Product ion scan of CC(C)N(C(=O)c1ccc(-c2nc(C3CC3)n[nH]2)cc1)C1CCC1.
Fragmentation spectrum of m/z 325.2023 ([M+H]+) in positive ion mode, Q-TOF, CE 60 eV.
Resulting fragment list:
intense (30-100%): 90.0344	117.0453	184.0874 [C11H10N3+]	186.1026 [C11H12N3+]	212.0828 [C12H10N3O+]
moderate (5-30%): 104.0501 [C7H6N+]	128.0621	130.0661 [C9H8N+]	154.0657 [C11H8N+]	156.0662	157.0759
